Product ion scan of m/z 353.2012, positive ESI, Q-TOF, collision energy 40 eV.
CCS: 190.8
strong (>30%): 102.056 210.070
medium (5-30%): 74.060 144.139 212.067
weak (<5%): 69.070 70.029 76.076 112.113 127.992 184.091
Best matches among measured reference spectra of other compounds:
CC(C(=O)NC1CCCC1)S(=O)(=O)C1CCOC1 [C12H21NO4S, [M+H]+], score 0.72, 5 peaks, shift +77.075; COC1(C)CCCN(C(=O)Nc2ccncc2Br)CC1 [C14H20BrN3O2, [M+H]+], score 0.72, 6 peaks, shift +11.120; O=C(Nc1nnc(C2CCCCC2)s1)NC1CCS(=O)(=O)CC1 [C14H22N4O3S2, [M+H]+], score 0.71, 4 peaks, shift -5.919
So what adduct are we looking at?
[M+H]+
Neutral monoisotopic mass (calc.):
352.1933
What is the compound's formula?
C17H28N4O2S
Assigned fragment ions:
210.070 C9H12N3OS+, 102.056 C4H8NO2+, 74.060 C3H8NO+
Identify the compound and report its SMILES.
COCCN(C(=O)Nc1nnc(C2CCCCC2)s1)C1CCCC1
